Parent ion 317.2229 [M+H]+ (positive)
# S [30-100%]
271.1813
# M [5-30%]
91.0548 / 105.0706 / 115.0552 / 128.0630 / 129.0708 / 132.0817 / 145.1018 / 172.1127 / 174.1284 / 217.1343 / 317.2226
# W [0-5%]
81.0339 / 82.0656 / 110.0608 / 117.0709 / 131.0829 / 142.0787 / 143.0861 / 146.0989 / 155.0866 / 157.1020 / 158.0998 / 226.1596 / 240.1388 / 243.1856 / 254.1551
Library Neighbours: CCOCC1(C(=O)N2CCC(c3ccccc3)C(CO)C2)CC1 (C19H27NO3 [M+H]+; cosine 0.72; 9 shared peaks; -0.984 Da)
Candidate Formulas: C19H28N2O2 (+1.7 ppm), C14H29ClN6 (+4.4 ppm), C14H28F4N2O (+5.8 ppm), C12H25FN8O (+6.6 ppm), C16H32N2O2S (-8.9 ppm); 12 CHNOPSFCl formulas within 10 ppm
Formula: C19H28N2O2
Smiles: CCOC(C(=O)N1CCC(CN)(c2ccccc2)CC1)C1CC1
Instrument: Bruker timsTOF Pro 2
Collision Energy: 20/40/60 eV combined
Ccs: 177.8
